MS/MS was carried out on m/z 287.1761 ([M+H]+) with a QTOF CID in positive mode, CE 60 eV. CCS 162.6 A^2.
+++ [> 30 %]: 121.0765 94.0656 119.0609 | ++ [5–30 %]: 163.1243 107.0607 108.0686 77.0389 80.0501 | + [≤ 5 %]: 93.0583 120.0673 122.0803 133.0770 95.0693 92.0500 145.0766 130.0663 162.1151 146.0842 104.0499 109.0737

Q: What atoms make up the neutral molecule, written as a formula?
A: C17H22N2O2
Q: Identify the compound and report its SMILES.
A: c1cccc2c1N(C(C)=O)CC(C)CN2C(=O)C1CCC1
